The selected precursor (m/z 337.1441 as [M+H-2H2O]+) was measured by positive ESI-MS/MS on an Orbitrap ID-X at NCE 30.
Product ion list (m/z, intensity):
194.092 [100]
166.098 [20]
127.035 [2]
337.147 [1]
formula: C22H20N4O2
precursor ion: C22H17N4+
